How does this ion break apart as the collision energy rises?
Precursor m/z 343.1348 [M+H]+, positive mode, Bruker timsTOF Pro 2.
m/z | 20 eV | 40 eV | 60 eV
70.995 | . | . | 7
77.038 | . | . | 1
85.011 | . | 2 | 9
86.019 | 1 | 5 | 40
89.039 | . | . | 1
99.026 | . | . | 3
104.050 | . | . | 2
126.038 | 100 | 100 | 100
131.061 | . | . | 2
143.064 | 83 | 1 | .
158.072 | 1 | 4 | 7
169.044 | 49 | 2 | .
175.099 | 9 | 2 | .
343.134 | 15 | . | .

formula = C16H18N6OS
smiles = Cc1nc(CNC(=O)NCc2cccc(-n3cncn3)c2)sc1C
